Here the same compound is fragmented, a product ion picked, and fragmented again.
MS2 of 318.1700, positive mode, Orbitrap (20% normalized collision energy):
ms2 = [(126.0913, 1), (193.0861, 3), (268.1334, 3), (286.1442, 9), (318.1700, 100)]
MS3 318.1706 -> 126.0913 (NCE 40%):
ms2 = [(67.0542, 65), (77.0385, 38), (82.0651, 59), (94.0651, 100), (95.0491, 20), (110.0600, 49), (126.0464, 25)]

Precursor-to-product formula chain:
C18H24NO4+ -(C11H12O3)-> C7H12NO+
Which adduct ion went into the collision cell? [M+H]+
Which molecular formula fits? C18H23NO4
Suggested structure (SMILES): COc1cc2c(cc1OC)C1C(O)C(OC)C=C3CCN(C2)C31
Can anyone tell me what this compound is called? Galanthine
Which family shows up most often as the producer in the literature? Amaryllidaceae
